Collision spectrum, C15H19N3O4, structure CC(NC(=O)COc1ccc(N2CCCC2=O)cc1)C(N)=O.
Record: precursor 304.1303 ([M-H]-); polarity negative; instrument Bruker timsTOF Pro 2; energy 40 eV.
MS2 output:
247.1103 100 C13H15N2O3-
176.0726 80 C10H10NO2-
203.1181 75
175.0894 62 C10H11N2O-
201.1067 44 C12H13N2O-
214.0746 34
246.1255 16 C13H16N3O2-
74.0252 15 C2H4NO2-
CCS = 182.5
